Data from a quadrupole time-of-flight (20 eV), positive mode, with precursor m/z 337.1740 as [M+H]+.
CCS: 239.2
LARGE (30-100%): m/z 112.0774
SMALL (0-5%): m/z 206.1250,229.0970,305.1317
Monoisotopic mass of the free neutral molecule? 336.1661
Possible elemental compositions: C15H23F3N2O3 (+1.9 ppm), C13H28N4O2S2 (+4.0 ppm), C15H26F2N2O2S (-4.7 ppm), C8H20F4N8O2 (+6.5 ppm), C18H28N2S2 (-7.9 ppm); 41 CHNOPSFCl formulas within 10 ppm
Deduce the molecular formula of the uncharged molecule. C15H23F3N2O3
What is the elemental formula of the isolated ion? C15H24F3N2O3+
Deduced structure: CC(C)C(=O)N1CCCC1C(=O)N1CCCC1C(O)C(F)(F)F
